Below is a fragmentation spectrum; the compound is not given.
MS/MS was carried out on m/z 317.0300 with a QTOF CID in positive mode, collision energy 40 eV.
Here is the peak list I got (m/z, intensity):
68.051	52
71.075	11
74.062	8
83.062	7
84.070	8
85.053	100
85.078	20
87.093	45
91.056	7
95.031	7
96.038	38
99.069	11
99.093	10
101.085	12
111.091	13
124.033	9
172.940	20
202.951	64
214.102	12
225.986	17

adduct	[M+H]+
formula	C12H14BrFN2O2
smiles	O=C(COc1ccc(Br)cc1F)N1CCNCC1
name	2-(4-bromo-2-fluorophenoxy)-1-(piperazin-1-yl)ethan-1-one
